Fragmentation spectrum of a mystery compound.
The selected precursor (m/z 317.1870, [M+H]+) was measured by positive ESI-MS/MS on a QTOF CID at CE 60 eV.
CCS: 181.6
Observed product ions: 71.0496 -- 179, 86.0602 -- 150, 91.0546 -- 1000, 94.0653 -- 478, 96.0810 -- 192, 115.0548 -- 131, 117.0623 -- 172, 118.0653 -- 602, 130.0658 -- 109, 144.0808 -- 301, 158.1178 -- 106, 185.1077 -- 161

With [M+H]+ as the ion type, we get M = 317.1870 - 1.0073 = 316.1797.
25 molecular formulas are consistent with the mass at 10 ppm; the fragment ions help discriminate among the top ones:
C11H24N8OS +1.1 ppm, 80%
C18H24N2O3 +3.3 ppm, 95%
C16H21FN6 -4.6 ppm, 83%
C11H21FN8O2 +8.1 ppm, 80%
m/z 158.1178 is explained by C18H24N2O3 as C8H16NO2+; no subformula of C16H21FN6 matches it.
Given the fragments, C18H24N2O3 is the most plausible formula (+3.3 ppm; RDBE 8).
Major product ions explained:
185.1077 C12H13N2+, loss of C6H12O3
144.0808 C10H10N+, loss of C8H15NO3
118.0653 C8H8N+, loss of C10H17NO3
96.0810 C6H10N+, loss of C12H15NO3
94.0653 C6H8N+, loss of C12H17NO3
91.0546 C7H7+, loss of C11H18N2O3
71.0496 C4H7O+, loss of C14H18N2O2
Hit: 5-{[(2S,4S)-4-methoxy-2-(methoxymethyl)pyrrolidin-1-yl]methyl}-3-(4-methylphenyl)-1,2-oxazole, C18H24N2O3, COCC1CC(OC)CN1Cc1cc(-c2ccc(C)cc2)no1
